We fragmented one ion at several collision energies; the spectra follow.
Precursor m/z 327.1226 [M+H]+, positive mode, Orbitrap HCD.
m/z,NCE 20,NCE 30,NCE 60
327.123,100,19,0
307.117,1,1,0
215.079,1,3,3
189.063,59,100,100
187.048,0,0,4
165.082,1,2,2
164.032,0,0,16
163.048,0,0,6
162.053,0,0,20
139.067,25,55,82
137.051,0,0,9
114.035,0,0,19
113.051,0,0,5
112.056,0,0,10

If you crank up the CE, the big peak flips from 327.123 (C15H15F4N4+) to 189.063 (C8H8F3N2+).
1. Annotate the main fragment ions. 189.063 C8H8F3N2+; 139.067 C7H8FN2+
2. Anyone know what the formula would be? C15H14F4N4
3. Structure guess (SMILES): Fc1ccc(N2CCN(c3ccc(C(F)(F)F)cn3)CC2)nc1
